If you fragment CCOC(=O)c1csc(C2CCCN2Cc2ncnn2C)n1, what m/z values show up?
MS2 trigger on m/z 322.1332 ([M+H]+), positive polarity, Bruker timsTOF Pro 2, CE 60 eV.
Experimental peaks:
82.0660:999[C5H8N+] 96.0561:840[C4H6N3+] 164.0169:73[C8H6NOS+] 121.0765:64 136.0220:53[C7H6NS+] 182.0279:52[C8H8NO2S+] 80.0500:34[C5H6N+] 111.9851:26[C4H2NOS+] 123.0140:25[C6H5NS+] 165.1142:24[C8H13N4+] 67.0427:21[C4H5N+]
Ion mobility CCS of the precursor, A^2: 171.3
